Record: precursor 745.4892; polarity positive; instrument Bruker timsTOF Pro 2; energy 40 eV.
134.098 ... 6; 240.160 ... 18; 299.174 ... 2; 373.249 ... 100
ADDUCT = [2M+H]+
FORMULA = C22H32N2O3
FRAGMENTS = 373.249 C22H33N2O3+, 240.160 C13H22NO3+, 134.098 C9H12N+
NAME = 1-(2-ethylphenyl)-4-[4-(2-methylpropoxy)piperidine-1-carbonyl]pyrrolidin-2-one
SMILES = CCc1ccccc1N1CC(C(=O)N2CCC(OCC(C)C)CC2)CC1=O
